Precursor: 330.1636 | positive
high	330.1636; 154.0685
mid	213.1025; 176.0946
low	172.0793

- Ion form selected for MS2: [M+H]+
- Monoisotopic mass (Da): 329.1562
- Candidate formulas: C18H23N3OS (+0.4 ppm), C13H18F3N7 (-3.8 ppm), C13H23F4N3S (+4.4 ppm); 18 CHNOPSFCl formulas within 5 ppm
- Best-fit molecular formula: C18H23N3OS
- The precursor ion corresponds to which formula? C18H24N3OS+
- What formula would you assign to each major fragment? 176.0946 C10H12N2O+; 154.0685 C8H12NS+
- m/z 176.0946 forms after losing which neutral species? C8H12NS
- Note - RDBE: 9
- In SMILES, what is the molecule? CC(C)(C)c1nc(CNc2ccc3c(c2)CCCC(=O)N3)cs1
- Instrument: Orbitrap ID-X
- Collision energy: 20% (normalized)
